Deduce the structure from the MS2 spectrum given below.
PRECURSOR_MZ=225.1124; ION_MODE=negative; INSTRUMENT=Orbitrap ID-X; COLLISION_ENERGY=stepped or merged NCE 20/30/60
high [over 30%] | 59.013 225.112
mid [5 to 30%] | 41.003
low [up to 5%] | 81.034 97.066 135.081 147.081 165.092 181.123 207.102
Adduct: [M-H]-. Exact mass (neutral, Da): 226.1205. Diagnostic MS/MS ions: 59.013 = acetate or sugar cross-ring ion. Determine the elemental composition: C12H18O4. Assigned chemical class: Lineolic acids and derivatives. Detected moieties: carboxylic acid, ketone, alcohol. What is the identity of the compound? 12-hydroxyjasmonic acid. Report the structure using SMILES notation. O=C(O)CC1CCC(=O)C1CC=CCCO.
